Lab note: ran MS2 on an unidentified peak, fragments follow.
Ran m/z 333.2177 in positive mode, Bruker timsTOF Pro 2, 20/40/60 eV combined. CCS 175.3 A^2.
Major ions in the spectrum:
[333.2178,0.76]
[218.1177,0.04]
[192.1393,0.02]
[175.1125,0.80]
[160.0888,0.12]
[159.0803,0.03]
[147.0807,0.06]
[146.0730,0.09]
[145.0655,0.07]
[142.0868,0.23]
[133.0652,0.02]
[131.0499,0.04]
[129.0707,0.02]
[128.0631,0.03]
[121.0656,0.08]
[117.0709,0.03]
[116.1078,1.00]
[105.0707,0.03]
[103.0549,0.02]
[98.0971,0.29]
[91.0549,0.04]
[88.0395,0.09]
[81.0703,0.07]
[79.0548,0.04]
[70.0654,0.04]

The [M+H]+ assignment implies a neutral mass of 333.2177 - 1.0073 = 332.2104 Da.
The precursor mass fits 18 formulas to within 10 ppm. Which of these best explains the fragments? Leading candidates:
C19H28N2O3 +1.3 ppm, 100%
C13H29N6O2P +4.4 ppm, 68%
C12H25FN8O2 +5.9 ppm, 68%
C15H24N8O +9.4 ppm, 100%
C14H26F2N6O -9.6 ppm, 67%
Both C19H28N2O3 and C15H24N8O account for the product ions equally. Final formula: C19H28N2O3 (+1.3 ppm, RDBE 7).
Explaining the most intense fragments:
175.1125 C12H15O+, loss of C7H14N2O2
160.0888 C11H12O+, loss of C8H17N2O2
142.0868 C7H12NO2+, loss of C12H17NO
116.1078 C6H14NO+, loss of C13H15NO2
98.0971 C6H12N+, loss of C13H17NO3
Note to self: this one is COc1ccc2c(c1)CCCC2CNC(=O)N1CCCC(CO)C1, C19H28N2O3.
